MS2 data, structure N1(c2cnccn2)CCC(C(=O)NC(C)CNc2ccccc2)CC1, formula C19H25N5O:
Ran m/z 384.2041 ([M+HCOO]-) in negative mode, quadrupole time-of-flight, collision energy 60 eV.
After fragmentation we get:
strong (>30%): 92.051 [C6H6N-] 94.041 [C4H4N3-]
medium (5-30%): 162.101
weak (<5%): 93.046 [C5H5N2-] 98.061 [C5H8NO-] 132.083 [C9H10N-] 162.105 [C9H12N3-]
Collision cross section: 199.1
